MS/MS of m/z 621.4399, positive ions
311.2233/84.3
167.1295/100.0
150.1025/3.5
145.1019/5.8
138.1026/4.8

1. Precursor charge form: [2M+H]+
2. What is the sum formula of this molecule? C19H26N4
3. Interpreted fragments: 311.2233 C19H27N4+, 167.1295 C8H15N4+, 150.1025 C8H12N3+, 145.1019 C11H13+, 138.1026 C7H12N3+
4. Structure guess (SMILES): c1ccc2c(c1)CCCCC2NCc1nnc2n1CCCCC2
5. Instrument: Bruker timsTOF Pro 2
6. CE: 40 eV
7. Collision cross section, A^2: 253.8
